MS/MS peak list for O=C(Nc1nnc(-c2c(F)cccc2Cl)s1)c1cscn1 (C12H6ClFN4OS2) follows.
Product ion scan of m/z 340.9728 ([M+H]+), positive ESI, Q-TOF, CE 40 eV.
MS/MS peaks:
• mz 83.991 intensity 0.06
• mz 86.007 intensity 0.09
• mz 111.986 intensity 1.00 C4H2NOS+
• mz 154.994 intensity 0.03
• mz 156.002 intensity 0.09
• mz 187.974 intensity 0.03
• mz 196.992 intensity 0.02
• mz 212.969 intensity 0.04 C8H3ClFN2S+
• mz 229.996 intensity 0.31 C8H6ClFN3S+
• mz 230.979 intensity 0.04
• mz 238.984 intensity 0.02
• mz 255.975 intensity 0.83 C9H4ClFN3OS+
• mz 340.974 intensity 0.11 C12H7ClFN4OS2+
CCS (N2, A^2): 166.3
